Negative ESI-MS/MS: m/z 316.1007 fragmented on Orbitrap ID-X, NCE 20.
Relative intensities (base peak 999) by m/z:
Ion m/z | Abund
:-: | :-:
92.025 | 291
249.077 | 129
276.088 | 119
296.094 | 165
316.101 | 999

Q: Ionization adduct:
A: [M-H]-
Q: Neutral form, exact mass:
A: 317.1088
Q: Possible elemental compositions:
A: C12H20ClN5OS (+0.8 ppm), C15H13F2N5O (-2.6 ppm), C8H18F2N5O4P (+4.8 ppm); 25 CHNOPSFCl formulas within 5 ppm
Q: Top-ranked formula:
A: C15H13F2N5O
Q: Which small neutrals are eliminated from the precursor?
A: FH (hydrogen fluoride) to 296.094
Q: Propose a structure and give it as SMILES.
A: c1(C)nn(-c2ccccc2)cc1C(=O)Nc1cnn(C(F)F)c1
